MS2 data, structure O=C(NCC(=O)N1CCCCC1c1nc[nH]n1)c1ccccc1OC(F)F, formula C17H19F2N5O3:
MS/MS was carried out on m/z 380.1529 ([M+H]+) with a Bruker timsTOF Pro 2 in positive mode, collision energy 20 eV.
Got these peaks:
84.0818;7
153.1143;100
171.0261;8
200.0531;7
228.0475;13
380.1540;5
